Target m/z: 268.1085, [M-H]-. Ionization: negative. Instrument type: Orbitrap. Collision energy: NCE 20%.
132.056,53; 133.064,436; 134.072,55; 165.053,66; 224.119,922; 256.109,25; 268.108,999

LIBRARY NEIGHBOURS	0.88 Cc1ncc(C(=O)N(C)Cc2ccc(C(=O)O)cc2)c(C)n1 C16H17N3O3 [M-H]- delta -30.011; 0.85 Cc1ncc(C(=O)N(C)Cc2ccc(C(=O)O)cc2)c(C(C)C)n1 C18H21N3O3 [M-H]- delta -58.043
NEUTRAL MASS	269.1164
FORMULA	C15H15N3O2
GROUPS	carboxylic acid; benzene ring; pyrimidine
SMILES	O=C(O)c1cccc(CNc2ncnc3c2CCC3)c1
